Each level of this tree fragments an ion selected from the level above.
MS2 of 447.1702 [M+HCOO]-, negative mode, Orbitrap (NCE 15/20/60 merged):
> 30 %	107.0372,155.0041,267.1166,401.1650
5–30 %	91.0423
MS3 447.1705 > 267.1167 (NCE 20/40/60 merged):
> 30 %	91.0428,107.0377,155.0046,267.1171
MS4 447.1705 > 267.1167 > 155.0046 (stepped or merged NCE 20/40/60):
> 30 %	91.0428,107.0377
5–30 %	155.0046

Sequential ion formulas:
C21H27N4O5S- -(C8H8N2O3)-> C13H19N2O2S- -(C7H14N)-> C6H5NO2S-
- Best-fit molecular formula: C20H26N4O3S
- Structure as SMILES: CC1CC(C)CN(S(=O)(=O)c2ccc(NC(=O)NCc3cccnc3)cc2)C1
